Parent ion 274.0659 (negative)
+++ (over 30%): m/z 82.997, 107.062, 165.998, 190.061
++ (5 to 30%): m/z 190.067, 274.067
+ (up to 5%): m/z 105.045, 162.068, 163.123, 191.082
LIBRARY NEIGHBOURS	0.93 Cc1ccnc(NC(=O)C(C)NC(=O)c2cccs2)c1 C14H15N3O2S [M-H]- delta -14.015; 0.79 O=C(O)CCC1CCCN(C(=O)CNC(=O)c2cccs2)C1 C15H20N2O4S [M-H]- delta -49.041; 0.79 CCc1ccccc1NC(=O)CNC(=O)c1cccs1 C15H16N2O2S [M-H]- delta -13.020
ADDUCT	[M-H]-
FORMULA	C13H13N3O2S
PRECURSOR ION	C13H12N3O2S-
FRAGMENTS	165.998 C7H4NO2S-, 107.062 C6H7N2-, 82.997 C4H3S-
SMILES	Cc1ccnc(NC(=O)CNC(=O)c2cccs2)c1
INSTRUMENT	Bruker timsTOF Pro 2
COLLISION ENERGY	20/40/60 eV combined
CCS	167.7
